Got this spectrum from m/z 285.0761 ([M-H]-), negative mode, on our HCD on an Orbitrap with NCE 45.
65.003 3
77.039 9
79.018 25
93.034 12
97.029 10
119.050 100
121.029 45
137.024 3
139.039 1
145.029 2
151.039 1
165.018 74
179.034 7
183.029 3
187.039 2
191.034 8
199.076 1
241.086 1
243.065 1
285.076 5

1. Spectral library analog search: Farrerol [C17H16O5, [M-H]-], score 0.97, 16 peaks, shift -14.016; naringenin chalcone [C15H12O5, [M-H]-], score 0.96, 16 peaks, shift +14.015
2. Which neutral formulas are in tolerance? C10H15N4O4P (+1.0 ppm), C11H23ClO2S2 (+2.0 ppm), C16H14O5 (-2.6 ppm), C7H16F2N6S2 (-4.3 ppm), C9H19FN2O3S2 (+4.4 ppm); 19 CHNOPSFCl formulas within 5 ppm
3. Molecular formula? C16H14O5
4. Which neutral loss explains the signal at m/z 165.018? C8H8O
5. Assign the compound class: Flavonoids
6. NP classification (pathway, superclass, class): Shikimates and Phenylpropanoids / Flavonoids
7. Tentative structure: Cc1c(O)cc2c(c1O)C(=O)CC(c1ccc(O)cc1)O2
8. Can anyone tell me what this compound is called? Poriol
